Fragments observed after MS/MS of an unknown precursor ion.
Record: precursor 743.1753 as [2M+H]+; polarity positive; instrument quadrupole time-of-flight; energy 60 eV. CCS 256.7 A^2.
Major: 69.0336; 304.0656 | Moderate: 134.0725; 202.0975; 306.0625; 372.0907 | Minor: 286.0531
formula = C19H15ClFN3O2
smiles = O=C(Cc1c(F)cccc1Cl)Nc1cccc(-c2noc(C3CC3)n2)c1
